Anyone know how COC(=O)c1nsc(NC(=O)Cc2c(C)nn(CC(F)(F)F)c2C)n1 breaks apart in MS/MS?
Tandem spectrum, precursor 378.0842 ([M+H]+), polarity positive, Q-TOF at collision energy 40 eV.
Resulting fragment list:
strong (>30%): 191.0799 [C8H10F3N2+] 219.0748 [C9H10F3N2O+]
medium (5-30%): 127.9919 318.0638 [C11H11F3N5OS+]
weak (<5%): 124.0375 150.0530 160.0186 246.0860
Ion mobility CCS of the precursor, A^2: 187.6
